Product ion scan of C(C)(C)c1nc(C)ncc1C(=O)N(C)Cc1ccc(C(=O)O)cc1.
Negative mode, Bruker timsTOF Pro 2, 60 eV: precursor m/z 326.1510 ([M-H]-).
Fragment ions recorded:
65.014 13
93.044 12 C5H5N2-
106.053 9
107.060 100
117.045 12 C7H5N2-
118.053 13
119.061 77 C7H7N2-
122.036 65
132.032 14 C7H4N2O-
133.076 21 C8H9N2-
135.092 67 C8H11N2-
148.051 21 C7H6N3O-
157.040 12 C9H5N2O-
161.072 74 C9H9N2O-
175.076 13
190.099 62 C10H12N3O-
